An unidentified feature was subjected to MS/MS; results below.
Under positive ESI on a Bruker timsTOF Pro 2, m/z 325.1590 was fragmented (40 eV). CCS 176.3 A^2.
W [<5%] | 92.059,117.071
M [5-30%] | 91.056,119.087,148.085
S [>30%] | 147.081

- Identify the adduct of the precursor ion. [M+H]+
- Uncharged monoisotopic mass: 324.1508
- Precursor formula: C16H25N2O3S+
- Major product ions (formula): 147.081 C10H11O+, 119.087 C9H11+, 91.056 C7H7+
- Any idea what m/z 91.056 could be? C7H7+
- Lost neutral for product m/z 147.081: C6H14N2O2S
- Do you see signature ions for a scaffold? 91.056 = benzyl/tropylium
- Candidate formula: C16H24N2O3S
- How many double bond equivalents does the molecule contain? 6
- Detected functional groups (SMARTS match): amide, sulfonamide, benzene ring, piperidine
- Predicted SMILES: CCCc1ccc(C(=O)N2CCCC(S(=O)(=O)NC)C2)cc1
